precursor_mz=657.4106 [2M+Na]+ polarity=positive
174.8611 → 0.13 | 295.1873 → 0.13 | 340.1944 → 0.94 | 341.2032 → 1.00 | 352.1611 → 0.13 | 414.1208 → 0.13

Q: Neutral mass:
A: 317.2103
Q: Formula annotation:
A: C18H27N3O2
Q: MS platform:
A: Bruker timsTOF Pro 2
Q: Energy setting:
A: 20 eV
Q: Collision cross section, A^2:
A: 264.2
